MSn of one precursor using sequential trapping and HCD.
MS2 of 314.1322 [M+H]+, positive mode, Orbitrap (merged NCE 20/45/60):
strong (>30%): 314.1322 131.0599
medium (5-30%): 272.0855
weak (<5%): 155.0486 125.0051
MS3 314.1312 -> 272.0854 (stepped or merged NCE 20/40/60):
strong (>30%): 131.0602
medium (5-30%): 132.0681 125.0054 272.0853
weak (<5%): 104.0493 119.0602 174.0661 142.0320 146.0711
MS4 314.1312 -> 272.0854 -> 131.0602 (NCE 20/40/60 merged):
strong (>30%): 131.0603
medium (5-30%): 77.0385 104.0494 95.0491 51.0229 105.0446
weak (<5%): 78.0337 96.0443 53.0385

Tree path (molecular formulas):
C17H20N3OS+ -(C3H6)-> C14H14N3OS+ -(C6H7NOS)-> C8H7N2+
Best-fit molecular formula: C17H19N3OS. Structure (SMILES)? Cc1ccc(C(=O)NCc2ccc3c(c2)ncn3C(C)C)s1. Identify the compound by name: 5-METHYL-N-{[1-(PROPAN-2-YL)-1H-1,3-BENZODIAZOL-5-YL]METHYL}THIOPHENE-2-CARBOXAMIDE.
